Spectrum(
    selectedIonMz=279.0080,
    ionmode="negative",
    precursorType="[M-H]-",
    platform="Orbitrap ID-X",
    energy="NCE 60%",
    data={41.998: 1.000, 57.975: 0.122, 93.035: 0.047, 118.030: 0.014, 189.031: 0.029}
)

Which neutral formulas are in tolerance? C14H5ClN4O (+0.3 ppm), C9H10F2N2O2S2 (+0.4 ppm), C11H8N2O5S (-0.4 ppm), C7H4F4N6S (-0.5 ppm), C7H12F3O4PS (+2.4 ppm); 30 CHNOPSFCl formulas within 5 ppm. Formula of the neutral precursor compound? C11H8N2O5S. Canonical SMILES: OC(=O)CSc1nnc(-c2ccc3c(c2)OCO3)o1.
